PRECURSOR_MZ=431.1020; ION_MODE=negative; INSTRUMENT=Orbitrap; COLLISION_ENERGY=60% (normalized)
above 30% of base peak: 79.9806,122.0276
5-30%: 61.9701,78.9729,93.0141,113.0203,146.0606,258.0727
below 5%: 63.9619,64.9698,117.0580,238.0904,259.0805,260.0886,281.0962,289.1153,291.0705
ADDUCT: [M+Cl]-
FORMULA: C19H22F2N2O3S
SMILES: CC(CNS(=O)(=O)C(C)C)c1ccc(NC(=O)c2cc(F)cc(F)c2)cc1
